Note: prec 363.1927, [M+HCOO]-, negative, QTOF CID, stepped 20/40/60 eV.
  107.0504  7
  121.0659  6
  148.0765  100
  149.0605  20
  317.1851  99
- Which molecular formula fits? C18H26N2O3
- Candidate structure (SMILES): CCOC1CC(CCNC(=O)NC2COc3ccccc3C2)C1
